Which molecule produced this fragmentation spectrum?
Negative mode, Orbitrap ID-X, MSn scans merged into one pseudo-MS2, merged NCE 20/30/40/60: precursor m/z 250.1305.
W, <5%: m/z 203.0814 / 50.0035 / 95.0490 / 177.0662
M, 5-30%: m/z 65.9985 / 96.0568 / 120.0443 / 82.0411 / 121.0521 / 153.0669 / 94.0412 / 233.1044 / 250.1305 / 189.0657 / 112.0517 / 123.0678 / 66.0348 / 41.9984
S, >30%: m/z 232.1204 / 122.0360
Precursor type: [M-H]-
Which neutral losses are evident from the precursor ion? H2O (water) to 232.1204
Which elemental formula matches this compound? C11H17N5O2
Identify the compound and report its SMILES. Cc1nc(CC(=O)N2CCCCC2C(N)=O)n[nH]1
